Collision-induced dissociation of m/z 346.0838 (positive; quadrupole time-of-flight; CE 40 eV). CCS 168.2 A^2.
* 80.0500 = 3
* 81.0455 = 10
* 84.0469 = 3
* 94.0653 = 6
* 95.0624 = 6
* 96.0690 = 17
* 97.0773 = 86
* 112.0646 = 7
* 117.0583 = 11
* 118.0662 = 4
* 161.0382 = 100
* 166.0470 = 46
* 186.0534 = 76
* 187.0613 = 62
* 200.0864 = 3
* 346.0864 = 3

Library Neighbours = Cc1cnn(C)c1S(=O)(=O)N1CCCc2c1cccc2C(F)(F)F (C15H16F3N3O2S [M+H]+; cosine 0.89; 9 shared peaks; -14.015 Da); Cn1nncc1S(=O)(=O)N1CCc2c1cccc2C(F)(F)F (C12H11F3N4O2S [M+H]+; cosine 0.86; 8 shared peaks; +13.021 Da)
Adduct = [M+H]+
Candidate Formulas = C17H16NO5P (-0.2 ppm), C15H18F2NO2PS (+0.4 ppm), C14H14F3N3O2S (+1.9 ppm), C13H16FN3O5S (-8.5 ppm), C12H13F6N3S (+8.9 ppm); 97 CHNOPSFCl formulas within 10 ppm
Formula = C14H14F3N3O2S
Fragments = 186.0534 C9H7F3N+, 161.0382 C5H9N2O2S+, 97.0773 C5H9N2+
Smiles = C(F)(F)(F)c1cccc2c1CCN2S(=O)(=O)c1c(C)cnn1C
Name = 1-[(1,4-dimethyl-1H-pyrazol-5-yl)sulfonyl]-4-(trifluoromethyl)-2,3-dihydro-1H-indole
